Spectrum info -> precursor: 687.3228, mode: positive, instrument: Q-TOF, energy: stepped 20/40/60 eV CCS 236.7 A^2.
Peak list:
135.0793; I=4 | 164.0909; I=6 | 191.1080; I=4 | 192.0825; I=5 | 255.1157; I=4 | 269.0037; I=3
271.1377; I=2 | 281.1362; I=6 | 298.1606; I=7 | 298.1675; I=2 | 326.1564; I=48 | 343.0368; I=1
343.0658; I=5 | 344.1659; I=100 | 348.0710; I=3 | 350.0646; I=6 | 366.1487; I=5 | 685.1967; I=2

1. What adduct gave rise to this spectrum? [2M+H]+
2. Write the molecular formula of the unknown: C20H22FNO3
3. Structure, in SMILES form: CC(Oc1cccc(CO)c1)C(=O)N1CCCC1c1cccc(F)c1
